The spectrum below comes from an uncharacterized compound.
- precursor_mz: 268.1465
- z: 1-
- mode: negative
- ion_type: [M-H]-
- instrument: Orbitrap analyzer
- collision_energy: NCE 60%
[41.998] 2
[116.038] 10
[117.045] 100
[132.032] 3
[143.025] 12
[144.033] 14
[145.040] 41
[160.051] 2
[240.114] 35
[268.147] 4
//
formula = C16H19N3O
smiles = C1CC(C2CCCN2C(=O)c2c[nH]c3cccnc23)C1
